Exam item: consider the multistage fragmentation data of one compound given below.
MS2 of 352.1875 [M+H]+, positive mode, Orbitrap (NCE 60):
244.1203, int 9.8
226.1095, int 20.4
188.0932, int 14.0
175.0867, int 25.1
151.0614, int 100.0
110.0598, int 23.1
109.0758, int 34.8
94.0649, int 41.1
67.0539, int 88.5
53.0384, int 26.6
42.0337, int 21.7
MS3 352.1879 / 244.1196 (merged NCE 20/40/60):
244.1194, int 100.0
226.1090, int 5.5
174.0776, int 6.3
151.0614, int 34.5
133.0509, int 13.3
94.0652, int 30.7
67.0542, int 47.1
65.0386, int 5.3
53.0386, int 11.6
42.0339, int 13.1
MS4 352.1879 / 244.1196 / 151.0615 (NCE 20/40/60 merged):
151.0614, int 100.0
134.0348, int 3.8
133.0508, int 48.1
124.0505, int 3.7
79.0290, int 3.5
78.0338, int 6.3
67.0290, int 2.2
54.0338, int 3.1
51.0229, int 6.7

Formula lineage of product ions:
C18H22N7O+, minus C6H8N2 gives C12H14N5O+
Deduce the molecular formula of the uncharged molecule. C18H21N7O
Write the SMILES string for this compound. Cc1ccc(NC(=O)C2CCCN(c3ncnc4c3cnn4C)C2)nc1
